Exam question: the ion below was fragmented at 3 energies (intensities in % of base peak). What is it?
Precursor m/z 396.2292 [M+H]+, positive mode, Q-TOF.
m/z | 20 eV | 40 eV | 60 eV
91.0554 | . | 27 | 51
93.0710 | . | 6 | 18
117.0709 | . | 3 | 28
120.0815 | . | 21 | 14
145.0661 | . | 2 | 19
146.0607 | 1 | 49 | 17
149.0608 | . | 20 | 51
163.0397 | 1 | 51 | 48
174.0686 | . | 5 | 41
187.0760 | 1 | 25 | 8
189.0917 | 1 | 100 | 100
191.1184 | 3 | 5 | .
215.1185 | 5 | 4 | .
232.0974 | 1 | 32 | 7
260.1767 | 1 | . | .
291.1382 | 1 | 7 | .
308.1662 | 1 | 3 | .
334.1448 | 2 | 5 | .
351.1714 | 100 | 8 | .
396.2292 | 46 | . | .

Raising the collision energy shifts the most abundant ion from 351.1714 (C21H23N2O3+) to 189.0917 (C12H13O2+).
formula: C23H29N3O3
smiles: CN(C)Cc1ccc(CNC(=O)N2CCCC2c2cccc3c2OCCO3)cc1
